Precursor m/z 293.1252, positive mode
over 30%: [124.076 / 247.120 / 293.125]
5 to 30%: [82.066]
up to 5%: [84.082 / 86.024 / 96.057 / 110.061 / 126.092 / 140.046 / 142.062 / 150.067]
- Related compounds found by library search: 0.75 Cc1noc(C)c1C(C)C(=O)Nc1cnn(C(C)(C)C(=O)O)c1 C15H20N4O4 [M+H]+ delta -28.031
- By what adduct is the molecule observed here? [M+H]+
- Give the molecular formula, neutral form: C13H16N4O4
- Can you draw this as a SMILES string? Cc1noc(C)c1C(C)C(=O)Nc1cnn(CC(=O)O)c1
- Instrument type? Bruker timsTOF Pro 2
- CE: stepped 20/40/60 eV
- CCS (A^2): 161.2
